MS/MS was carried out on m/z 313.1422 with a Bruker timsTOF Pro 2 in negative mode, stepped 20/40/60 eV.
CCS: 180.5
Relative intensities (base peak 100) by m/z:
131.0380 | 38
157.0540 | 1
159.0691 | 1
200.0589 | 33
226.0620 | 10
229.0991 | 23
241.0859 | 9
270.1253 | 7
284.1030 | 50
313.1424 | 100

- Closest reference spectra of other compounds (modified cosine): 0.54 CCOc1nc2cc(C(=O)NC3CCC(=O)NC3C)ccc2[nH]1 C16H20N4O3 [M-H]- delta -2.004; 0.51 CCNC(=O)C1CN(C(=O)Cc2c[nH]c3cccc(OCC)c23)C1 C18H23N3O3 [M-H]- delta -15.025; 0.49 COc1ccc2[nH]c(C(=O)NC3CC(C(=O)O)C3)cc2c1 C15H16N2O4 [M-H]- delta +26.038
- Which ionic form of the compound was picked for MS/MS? [M-H]-
- Neutral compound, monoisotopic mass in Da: 314.1491
- Candidate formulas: C15H18N6O2 (+1.1 ppm), C11H26N2O6S (-5.4 ppm), C16H27O2PS (+8.1 ppm); 38 CHNOPSFCl formulas within 10 ppm
- Assigned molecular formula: C15H18N6O2
- What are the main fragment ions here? 284.1030 C13H12N6O2-; 241.0859 C11H9N6O-; 229.0991 C13H13N2O2-
- Hydrogen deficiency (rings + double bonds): 10
- Which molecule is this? 6-ethoxy-N-[1-(1-methyl-1H-1,2,3,4-tetrazol-5-yl)ethyl]-1H-indole-2-carboxamide
- SMILES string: CCOc1ccc2cc(C(=O)NC(C)c3nnnn3C)[nH]c2c1
